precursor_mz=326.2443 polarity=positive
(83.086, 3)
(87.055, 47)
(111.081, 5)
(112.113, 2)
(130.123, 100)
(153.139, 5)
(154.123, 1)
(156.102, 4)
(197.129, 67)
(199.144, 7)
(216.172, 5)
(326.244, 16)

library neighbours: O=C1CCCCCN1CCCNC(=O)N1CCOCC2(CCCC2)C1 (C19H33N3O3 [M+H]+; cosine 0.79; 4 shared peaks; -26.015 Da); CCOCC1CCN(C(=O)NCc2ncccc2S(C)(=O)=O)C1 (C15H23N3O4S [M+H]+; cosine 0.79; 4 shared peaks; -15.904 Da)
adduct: [M+H]+
formula: C17H31N3O3
fragments: 197.129 C10H17N2O2+; 130.123 C7H16NO+; 87.055 C3H7N2O+
smiles: CCC1CN(C(=O)NCCNC(=O)CC2CCCC2)CC(C)O1
instrument: Bruker timsTOF Pro 2
collision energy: 20 eV
ccs: 190.9
